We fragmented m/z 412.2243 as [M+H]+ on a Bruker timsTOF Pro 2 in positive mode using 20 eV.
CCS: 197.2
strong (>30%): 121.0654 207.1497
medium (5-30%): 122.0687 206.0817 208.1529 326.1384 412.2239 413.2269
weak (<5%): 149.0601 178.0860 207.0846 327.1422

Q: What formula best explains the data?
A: C23H29N3O4
Q: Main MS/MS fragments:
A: 207.1497 C12H19N2O+; 206.0817 C11H12NO3+; 149.0601 C9H9O2+; 121.0654 C8H9O+
Q: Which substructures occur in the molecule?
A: amide, methoxy, tertiary amine, benzene ring, piperazine
Q: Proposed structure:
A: CCOc1ccccc1C(=O)NCC(=O)N1CCN(Cc2ccc(OC)cc2)CC1
